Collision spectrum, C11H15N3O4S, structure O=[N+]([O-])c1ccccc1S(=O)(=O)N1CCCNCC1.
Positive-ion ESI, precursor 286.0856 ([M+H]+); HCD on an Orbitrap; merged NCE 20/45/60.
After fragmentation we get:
> 30 %: 99.091, 286.086. 5–30 %: 44.049, 58.065, 68.049, 70.065, 85.076, 185.986.
